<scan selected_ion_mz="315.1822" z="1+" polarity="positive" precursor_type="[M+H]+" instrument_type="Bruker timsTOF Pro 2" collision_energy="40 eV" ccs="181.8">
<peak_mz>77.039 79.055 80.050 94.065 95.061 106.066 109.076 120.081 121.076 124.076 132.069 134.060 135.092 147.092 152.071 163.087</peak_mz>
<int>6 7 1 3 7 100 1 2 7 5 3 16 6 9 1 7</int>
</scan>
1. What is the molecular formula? C17H22N4O2
2. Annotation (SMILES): CCc1ccnc(C(=O)N2CC(CO)C(c3cnn(C)c3)C2)c1
3. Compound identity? [(3S,4R)-1-(4-ethylpyridine-2-carbonyl)-4-(1-methyl-1H-pyrazol-4-yl)pyrrolidin-3-yl]methanol
